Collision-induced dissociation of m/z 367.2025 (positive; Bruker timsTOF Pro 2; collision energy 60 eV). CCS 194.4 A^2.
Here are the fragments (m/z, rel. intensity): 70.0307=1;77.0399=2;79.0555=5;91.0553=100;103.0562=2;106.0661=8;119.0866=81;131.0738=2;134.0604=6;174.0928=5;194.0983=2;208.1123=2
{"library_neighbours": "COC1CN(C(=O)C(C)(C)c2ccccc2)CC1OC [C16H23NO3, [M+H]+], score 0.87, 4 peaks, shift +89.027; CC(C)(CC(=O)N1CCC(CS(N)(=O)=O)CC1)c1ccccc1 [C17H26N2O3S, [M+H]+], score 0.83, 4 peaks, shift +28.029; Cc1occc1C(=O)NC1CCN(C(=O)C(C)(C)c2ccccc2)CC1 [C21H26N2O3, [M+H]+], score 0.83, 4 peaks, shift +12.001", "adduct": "[M+H]+", "formula": "C22H26N2O3", "fragments": "174.0928 C11H12NO+, 134.0604 C8H8NO+, 119.0866 C9H11+, 106.0661 C7H8N+, 91.0553 C7H7+, 79.0555 C6H7+", "diagnostic_ions": "77.0399 = phenyl", "smiles": "Cc1c(NC(=O)C(C)(C)c2ccccc2)cccc1C(=O)N1CCOCC1"}
